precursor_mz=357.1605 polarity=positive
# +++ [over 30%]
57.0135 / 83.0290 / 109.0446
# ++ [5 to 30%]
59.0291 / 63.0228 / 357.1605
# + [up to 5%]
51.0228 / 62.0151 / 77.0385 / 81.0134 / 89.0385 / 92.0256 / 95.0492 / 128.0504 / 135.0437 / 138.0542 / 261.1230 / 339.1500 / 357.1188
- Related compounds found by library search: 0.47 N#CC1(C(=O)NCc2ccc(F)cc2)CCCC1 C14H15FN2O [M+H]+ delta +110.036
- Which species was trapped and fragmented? [M+H]+
- Which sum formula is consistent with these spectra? C20H21FN2O3
- What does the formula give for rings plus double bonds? 11
- Structure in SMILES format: O=C(COc1ccccc1)NCC1CC(=O)N(Cc2ccc(F)cc2)C1
- Instrument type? Orbitrap ID-X, MSn scans merged into one pseudo-MS2
- Collision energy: merged NCE 20/30/40/60
